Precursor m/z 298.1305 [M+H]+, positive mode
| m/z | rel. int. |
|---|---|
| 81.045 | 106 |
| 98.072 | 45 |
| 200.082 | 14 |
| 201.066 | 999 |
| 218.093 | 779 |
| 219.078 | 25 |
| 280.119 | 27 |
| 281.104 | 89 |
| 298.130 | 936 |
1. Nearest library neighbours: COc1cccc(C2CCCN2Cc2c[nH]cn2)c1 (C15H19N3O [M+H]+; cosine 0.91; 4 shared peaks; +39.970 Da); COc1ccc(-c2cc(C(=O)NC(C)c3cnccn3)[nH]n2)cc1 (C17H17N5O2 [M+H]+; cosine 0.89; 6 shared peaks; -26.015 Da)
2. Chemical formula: C15H15N5O2
3. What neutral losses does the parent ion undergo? H3N (ammonia) to 281.104
4. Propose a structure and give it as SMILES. COc1ccc(-c2cc(C(=O)NCc3ncc[nH]3)[nH]n2)cc1
5. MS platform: Bruker timsTOF Pro 2
6. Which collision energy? 20 eV
7. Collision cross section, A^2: 177.2
